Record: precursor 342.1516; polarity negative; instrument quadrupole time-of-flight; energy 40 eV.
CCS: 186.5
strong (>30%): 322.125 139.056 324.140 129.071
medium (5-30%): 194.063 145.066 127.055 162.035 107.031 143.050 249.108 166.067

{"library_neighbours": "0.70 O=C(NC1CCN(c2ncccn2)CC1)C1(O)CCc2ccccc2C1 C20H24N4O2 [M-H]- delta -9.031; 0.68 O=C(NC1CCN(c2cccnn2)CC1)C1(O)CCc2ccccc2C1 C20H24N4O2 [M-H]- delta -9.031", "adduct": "[M-H]-", "formula": "C20H22FNO3", "fragments": "324.140 C20H19FNO2-, 139.056 C8H8FO-, 129.071 C10H9-", "neutral_losses": "H2O (water) to 324.140", "smiles": "COCc1cc(CNC(=O)C2(O)CCc3ccccc3C2)ccc1F"}
